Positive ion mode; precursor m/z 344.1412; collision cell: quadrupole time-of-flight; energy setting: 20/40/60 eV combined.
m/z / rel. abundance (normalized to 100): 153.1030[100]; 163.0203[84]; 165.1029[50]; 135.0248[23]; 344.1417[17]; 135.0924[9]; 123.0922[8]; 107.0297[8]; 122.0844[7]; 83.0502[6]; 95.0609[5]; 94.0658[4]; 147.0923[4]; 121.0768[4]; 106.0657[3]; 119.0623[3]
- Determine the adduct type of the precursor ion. [M+H]+
- State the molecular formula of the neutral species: C18H18FN3O3
- Assigned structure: Cn1nccc1C1OCCC1CNC(=O)c1ccc(F)c2occc12
- Identify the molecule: 7-fluoro-N-{[(2R,3S)-2-(1-methyl-1H-pyrazol-5-yl)oxolan-3-yl]methyl}-1-benzofuran-4-carboxamide
